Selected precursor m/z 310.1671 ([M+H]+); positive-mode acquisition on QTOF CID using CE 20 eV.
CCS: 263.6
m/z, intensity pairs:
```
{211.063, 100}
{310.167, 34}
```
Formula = C17H19N5O
Precursor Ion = C17H20N5O+
Smiles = C=C(C)CN(CC)C(=O)c1ccc(-n2ncc(C#N)c2N)cc1
